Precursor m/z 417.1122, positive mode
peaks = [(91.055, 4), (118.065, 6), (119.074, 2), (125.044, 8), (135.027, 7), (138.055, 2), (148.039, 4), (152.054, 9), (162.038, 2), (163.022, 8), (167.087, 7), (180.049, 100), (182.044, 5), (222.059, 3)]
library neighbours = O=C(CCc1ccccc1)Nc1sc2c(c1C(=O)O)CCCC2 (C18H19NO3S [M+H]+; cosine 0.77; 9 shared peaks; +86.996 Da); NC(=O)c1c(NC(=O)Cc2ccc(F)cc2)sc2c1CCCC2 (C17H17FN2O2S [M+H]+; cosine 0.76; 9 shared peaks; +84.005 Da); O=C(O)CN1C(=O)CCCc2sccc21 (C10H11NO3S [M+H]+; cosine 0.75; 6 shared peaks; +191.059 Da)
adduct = [M+H]+
neutral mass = 416.1042
formula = C20H20N2O6S
smiles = c1cc(NC(=O)COC(=O)c2c(NC(C)=O)sc3c2CCCC3)cc2c1OCO2
instrument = Bruker timsTOF Pro 2
collision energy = 60 eV
ccs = 199.2
